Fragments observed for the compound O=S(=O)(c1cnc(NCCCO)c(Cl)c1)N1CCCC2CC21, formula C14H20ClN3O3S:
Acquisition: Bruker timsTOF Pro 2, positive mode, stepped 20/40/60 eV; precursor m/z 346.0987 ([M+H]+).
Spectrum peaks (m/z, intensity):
peak_mz	139.0062	145.0770	179.0382	180.0451	208.0768	278.0362	318.0676	346.0992
I(rel)	0.11	0.08	0.20	0.17	0.10	0.23	0.17	1.00
ann	C6H4ClN2+	-	-	-	-	C9H13ClN3O3S+	C12H17ClN3O3S+	C14H21ClN3O3S+
CCS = 181.5
